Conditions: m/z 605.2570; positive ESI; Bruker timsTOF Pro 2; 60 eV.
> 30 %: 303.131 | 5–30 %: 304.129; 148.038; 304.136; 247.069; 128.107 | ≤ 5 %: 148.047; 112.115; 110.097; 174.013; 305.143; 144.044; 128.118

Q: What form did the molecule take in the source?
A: [2M+H]+
Q: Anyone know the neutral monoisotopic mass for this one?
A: 302.1242
Q: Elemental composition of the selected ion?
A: C28H35F6N4O4+
Q: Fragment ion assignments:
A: 247.069 C10H10F3N2O2+; 128.107 C7H14NO+; 110.097 C7H12N+
Q: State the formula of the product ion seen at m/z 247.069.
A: C10H10F3N2O2+
Q: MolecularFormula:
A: C14H17F3N2O2
Q: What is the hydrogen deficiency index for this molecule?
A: 6
Q: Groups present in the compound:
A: amide, pyridine, morpholine, trifluoromethyl
Q: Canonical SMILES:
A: CC1CN(C(=O)c2ccncc2C(F)(F)F)CC(C)(C)O1
